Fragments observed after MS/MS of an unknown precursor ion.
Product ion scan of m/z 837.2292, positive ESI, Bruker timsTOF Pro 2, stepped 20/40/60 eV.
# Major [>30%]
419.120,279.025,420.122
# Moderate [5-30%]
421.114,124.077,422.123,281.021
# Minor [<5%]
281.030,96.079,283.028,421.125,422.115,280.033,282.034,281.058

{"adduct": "[2M+H]+", "formula": "C21H23ClN2O3S", "smiles": "CCc1onc(C)c1CNC(c1ccc(Cl)cc1)c1cccc(S(C)(=O)=O)c1"}
